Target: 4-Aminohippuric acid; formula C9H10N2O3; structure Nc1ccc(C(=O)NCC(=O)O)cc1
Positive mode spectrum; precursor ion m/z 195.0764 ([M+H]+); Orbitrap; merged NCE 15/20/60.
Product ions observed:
{"Mz": [65.038, 92.049, 110.060, 120.044],
 "RelativeIntensity": [22, 32, 10, 100],
 "label": ["", "C6H6N+", "", "C7H6NO+"]}
